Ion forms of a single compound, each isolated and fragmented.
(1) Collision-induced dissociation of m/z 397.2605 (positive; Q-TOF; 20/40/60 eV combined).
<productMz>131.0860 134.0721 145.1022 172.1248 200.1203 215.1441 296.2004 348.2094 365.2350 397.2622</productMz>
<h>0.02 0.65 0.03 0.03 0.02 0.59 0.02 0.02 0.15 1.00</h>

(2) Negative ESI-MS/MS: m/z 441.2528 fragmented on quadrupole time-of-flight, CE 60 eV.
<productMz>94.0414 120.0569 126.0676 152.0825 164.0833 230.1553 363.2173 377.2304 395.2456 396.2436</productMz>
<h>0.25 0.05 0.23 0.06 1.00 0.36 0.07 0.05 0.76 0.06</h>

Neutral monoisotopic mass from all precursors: 396.2532 from 397.2605 as [M+H]+; 396.2546 from 441.2528 as [M+HCOO]-.
Determine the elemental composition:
C23H32N4O2
Can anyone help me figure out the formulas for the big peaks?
from the [M+H]+ precursor, 365.2350 C22H29N4O+, 215.1441 C15H19O+, 172.1248 C13H16+, 134.0721 C7H8N3+
Resolved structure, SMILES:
COCc1nc2n(n1)CC(NC(=O)c1ccc3c(c1)C(C)(C)CCC3(C)C)CC2
